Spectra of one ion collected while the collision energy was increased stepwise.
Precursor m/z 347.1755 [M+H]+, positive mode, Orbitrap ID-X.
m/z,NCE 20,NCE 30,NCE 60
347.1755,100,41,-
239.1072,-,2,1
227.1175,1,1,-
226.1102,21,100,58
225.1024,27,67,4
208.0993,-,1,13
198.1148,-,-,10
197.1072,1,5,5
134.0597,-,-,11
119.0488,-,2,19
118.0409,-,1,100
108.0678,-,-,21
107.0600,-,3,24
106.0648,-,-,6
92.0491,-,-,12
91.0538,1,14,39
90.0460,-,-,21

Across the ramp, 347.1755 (C22H23N2O2+) is the base peak at the low end and 118.0409 (C8H6O+) at the high end.
Fragments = 226.1102 C14H14N2O+; 225.1024 C14H13N2O+; 208.0993 C14H12N2+; 134.0597 C8H8NO+; 119.0488 C8H7O+; 118.0409 C8H6O+; 108.0678 C6H8N2+; 107.0600 C6H7N2+
Formula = C22H22N2O2
Smiles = Cc1ccc(OCc2ccc(C(=O)NCc3cccnc3)cc2)cc1C
